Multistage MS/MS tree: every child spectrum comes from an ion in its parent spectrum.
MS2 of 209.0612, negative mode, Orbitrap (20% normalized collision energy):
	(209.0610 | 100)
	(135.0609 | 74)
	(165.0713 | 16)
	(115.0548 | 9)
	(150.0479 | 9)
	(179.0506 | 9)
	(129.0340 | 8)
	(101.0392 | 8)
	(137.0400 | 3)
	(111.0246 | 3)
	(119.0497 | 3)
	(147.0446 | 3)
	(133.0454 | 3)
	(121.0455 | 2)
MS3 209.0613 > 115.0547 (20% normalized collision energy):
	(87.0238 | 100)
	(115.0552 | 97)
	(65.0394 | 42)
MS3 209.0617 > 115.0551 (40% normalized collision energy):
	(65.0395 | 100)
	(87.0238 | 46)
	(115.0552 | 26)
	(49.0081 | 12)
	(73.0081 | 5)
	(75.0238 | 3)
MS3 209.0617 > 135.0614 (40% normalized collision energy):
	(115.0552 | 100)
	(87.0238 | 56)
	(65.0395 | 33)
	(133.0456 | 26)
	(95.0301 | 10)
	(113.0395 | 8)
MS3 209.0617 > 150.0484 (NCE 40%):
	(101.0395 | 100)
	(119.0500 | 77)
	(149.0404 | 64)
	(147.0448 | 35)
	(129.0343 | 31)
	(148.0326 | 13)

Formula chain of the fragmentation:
C11H10FO3- -(C2H3FO3)-> C9H7-
C11H10FO3- -(C2H3FO3)-> C9H7-
C11H10FO3- -(C2H2O3)-> C9H8F-
C11H10FO3- -(C2H3O2)-> C9H7FO-
ADDUCT	[M-H]-
FORMULA	C11H11FO3
SMILES	COc1cc(C2CC2C(=O)O)ccc1F
